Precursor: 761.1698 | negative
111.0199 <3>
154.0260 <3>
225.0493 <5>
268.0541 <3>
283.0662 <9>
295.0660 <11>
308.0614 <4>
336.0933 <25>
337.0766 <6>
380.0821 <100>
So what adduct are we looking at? [2M-H]-. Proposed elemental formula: C18H15N5O3S. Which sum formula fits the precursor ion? C36H29N10O6S2-. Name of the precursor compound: N-[2-(5-oxo-2,5-dihydro-1,2,4-oxadiazol-3-yl)ethyl]-1-phenyl-3-(thiophen-2-yl)-1H-pyrazole-4-carboxamide. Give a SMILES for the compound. O=C(NCCc1nc(=O)o[nH]1)c1cn(-c2ccccc2)nc1-c1cccs1. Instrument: Bruker timsTOF Pro 2. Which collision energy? 60 eV. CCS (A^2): 248.8.
